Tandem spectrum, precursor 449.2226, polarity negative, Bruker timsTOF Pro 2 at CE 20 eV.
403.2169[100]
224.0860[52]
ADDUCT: [M+HCOO]-
NEUTRAL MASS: 404.2246
FORMULA: C21H32N4O2S
SMILES: C12CCCCC1CC(NC(=O)N1CCC(NC(=O)c3scnc3C)CC1)CC2
